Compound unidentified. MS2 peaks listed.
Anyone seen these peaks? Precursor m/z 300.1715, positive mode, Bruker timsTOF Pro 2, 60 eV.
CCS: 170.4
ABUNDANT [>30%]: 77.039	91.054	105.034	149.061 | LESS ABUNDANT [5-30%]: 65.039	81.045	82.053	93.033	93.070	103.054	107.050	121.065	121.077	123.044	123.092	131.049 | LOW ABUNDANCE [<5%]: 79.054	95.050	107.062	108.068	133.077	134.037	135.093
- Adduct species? [M+H]+
- Determine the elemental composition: C17H21N3O2
- Connectivity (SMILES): c1cc(CNCC2CCCn3ccnc32)c2c(c1)OCCO2
